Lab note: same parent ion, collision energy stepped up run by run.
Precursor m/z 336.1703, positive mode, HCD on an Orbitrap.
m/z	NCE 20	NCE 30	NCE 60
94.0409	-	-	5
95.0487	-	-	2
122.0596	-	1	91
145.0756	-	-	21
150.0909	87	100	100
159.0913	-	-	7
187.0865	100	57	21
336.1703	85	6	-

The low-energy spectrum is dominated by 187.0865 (C11H11N2O+), the high-energy spectrum by 150.0909 (C9H12NO+).
ADDUCT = [M+H]+
FRAGMENTS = 187.0865 C11H11N2O+, 150.0909 C9H12NO+, 145.0756 C9H9N2+, 122.0596 C7H8NO+
FORMULA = C20H21N3O2
SMILES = O=C1CC(c2nc3ccc(C)cc3[nH]2)CN1c1ccc(OCC)cc1
